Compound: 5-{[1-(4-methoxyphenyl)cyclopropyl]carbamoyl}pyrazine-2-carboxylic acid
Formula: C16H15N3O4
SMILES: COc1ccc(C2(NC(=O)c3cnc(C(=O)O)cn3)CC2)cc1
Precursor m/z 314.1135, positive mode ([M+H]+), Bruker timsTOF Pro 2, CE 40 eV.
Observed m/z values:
147.081=62 132.057=34 131.049=9 119.086=10 117.070=31 115.055=37 107.050=18 91.055=100
